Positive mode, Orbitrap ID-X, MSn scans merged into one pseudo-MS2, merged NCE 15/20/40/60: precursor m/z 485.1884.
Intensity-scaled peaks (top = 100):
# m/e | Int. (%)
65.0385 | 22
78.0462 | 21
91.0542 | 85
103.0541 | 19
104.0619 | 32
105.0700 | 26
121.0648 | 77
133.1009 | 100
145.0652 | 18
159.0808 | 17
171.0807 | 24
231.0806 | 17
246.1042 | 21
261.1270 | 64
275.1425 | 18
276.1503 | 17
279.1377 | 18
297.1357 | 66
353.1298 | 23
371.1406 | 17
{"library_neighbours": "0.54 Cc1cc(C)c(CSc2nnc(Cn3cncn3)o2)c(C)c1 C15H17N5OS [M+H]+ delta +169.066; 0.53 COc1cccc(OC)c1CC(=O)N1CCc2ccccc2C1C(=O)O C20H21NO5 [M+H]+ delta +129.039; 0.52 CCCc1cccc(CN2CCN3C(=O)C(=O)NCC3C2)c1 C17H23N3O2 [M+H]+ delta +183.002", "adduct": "[M+H]+", "formula": "C25H31ClF2O5", "precursor_ion": "C25H32ClF2O5+", "rdbe": "9", "class": "Steroids and steroid derivatives / Pregnane steroids", "name": "Halobetasol propionate", "smiles": "CCC(=O)OC1(C(=O)CCl)C(C)CC2C3CC(F)C4=CC(=O)C=CC4(C)C3(F)C(O)CC21C"}
